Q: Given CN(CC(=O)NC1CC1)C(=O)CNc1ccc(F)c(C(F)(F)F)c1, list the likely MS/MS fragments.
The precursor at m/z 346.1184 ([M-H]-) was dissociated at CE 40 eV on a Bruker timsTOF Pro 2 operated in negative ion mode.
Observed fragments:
127.0881:19[C6H11N2O-] 163.0175:48[C7H3F4-] 178.0289:100[C7H4F4N-] 190.0275:10[C8H4F4N-] 190.0302:6 192.0435:8[C8H6F4N-] 218.0225:11 275.0831:6[C12H11F4N2O-]
